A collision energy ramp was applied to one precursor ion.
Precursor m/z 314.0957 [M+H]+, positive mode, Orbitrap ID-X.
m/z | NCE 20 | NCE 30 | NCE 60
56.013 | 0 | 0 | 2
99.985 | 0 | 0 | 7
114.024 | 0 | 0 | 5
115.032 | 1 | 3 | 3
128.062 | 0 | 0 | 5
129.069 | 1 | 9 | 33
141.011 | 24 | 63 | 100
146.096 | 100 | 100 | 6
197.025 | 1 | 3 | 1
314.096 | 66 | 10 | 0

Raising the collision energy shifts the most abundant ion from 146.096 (C10H12N+) to 141.011 (C5H5N2OS+).
{"fragments": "146.096 C10H12N+; 141.011 C5H5N2OS+; 129.069 C10H9+", "formula": "C16H15N3O2S", "smiles": "Cc1cc(N2C(=O)C3CCC(c4ccccc4)N3C2=O)sn1"}
